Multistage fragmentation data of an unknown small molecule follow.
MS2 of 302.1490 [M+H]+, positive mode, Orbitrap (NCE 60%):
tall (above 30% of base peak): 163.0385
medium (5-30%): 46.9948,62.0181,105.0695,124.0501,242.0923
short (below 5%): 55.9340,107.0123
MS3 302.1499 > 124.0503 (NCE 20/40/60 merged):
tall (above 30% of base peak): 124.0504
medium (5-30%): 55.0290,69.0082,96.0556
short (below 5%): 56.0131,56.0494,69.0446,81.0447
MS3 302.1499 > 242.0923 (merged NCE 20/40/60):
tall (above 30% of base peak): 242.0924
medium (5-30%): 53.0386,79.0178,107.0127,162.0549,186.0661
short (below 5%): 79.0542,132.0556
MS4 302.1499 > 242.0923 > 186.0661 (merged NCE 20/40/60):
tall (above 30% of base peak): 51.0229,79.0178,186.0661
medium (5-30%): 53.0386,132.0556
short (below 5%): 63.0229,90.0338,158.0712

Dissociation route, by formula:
C16H20N3O3+ -(C11H14O2)-> C5H6N3O+
C16H20N3O3+ -(C3H8O)-> C13H12N3O2+ -(C3H4O)-> C10H8N3O+
formula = C16H19N3O3
smiles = Cc1cc(NC(=O)c2ccc3c(c2)OCCO3)n(C(C)C)n1
